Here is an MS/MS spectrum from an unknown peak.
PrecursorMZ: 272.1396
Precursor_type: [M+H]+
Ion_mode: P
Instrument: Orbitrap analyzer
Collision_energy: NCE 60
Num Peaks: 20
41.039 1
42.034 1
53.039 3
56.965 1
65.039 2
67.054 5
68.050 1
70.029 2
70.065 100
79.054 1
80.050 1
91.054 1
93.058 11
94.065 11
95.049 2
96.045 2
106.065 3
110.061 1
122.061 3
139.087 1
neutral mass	271.1321
formula	C15H17N3O2
rdbe	9
groups	urea; benzene ring; pyrrolidine
smiles	Cc1ccc(NC(=O)N2CCCC2c2ccon2)cc1
